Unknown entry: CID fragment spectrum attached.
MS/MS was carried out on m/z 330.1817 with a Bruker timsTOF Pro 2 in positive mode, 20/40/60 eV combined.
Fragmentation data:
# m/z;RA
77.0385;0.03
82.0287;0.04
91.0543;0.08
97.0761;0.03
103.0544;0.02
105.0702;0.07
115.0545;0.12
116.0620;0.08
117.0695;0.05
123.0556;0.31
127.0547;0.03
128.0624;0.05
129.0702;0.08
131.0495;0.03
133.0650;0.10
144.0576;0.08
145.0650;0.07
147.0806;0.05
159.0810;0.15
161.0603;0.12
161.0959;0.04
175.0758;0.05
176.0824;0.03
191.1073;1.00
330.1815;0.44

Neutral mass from [M+H]+: 330.1817 - 1.0073 = 329.1744 Da.
Q: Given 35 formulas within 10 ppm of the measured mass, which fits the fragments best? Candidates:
C18H23N3O3 +1.5 ppm, 97%
C15H24FN3O4 -2.0 ppm, 70%
C13H24ClN7O +4.1 ppm, 74%
C12H24N7O2P +4.6 ppm, 95%
C11H20FN9O2 +6.1 ppm, 97%
Result: C18H23N3O3 (+1.5 ppm, RDBE 9). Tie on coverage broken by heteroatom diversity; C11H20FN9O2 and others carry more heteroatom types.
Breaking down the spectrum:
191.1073 C12H15O2+, loss of C6H9N3O
161.0603 C10H9O2+, loss of C8H15N3O
159.0810 C11H11O+, loss of C7H13N3O2
133.0650 C9H9O+, loss of C9H15N3O2
123.0556 C6H7N2O+, loss of C12H17NO2
115.0545 C9H7+, loss of C9H17N3O3
91.0543 C7H7+, loss of C11H17N3O3; benzyl/tropylium
Bond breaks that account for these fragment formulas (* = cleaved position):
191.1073 *Cc1cc(CC=C)c(OC)c(OC)c1
123.0556 *C(=O)c1cnn(C)c1C
Taken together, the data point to C=CCc1cc(CNC(=O)c2cnn(C)c2C)cc(OC)c1OC (C18H23N3O3).
